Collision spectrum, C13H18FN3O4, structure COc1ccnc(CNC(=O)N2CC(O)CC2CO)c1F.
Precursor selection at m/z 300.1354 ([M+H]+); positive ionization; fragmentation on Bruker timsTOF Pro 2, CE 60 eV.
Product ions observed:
m/z:140.0509, relInt:1000
m/z:106.0293, relInt:218
m/z:78.0343, relInt:211
m/z:83.0296, relInt:118
m/z:110.0405, relInt:89
m/z:92.0497, relInt:60
m/z:118.0870, relInt:57
m/z:120.0453, relInt:52
m/z:112.0558, relInt:51
m/z:80.0133, relInt:49
m/z:82.0656, relInt:42
m/z:125.0275, relInt:42
Collision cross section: 165.8
